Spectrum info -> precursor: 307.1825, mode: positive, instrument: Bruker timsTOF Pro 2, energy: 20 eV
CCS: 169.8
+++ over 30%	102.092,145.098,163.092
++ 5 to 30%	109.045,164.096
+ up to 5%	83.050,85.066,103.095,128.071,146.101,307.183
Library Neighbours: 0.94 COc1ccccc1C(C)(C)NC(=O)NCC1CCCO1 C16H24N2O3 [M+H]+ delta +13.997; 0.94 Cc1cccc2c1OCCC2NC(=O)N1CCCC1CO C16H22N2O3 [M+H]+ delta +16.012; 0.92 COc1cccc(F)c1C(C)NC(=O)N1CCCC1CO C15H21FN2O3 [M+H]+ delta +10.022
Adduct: [M+H]+
Formula: C17H23FN2O2
Precursor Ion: C17H24FN2O2+
Fragments: 163.092 C11H12F+; 145.098 C6H13N2O2+; 128.071 C6H10NO2+; 109.045 C7H6F+; 102.092 C5H12NO+; 85.066 C5H9O+; 83.050 C5H7O+
Smiles: O=C(NCC1CCOC1)NC1(c2ccc(F)cc2)CCCC1
Name: 3-[1-(4-fluorophenyl)cyclopentyl]-1-[(oxolan-3-yl)methyl]urea
